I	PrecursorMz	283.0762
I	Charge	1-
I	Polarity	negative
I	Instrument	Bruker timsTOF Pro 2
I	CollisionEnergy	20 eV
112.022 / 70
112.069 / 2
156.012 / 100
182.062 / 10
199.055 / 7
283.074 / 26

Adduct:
[M-H]-
Molecular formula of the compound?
C12H16N2O4S
Assign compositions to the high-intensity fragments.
199.055 C8H11N2O2S-; 112.022 C5H6NS-
Substance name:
2-[4-(2,4-dimethyl-1,3-thiazole-5-carbonyl)morpholin-2-yl]acetic acid
Write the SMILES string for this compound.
Cc1nc(C)c(C(=O)N2CCOC(CC(=O)O)C2)s1
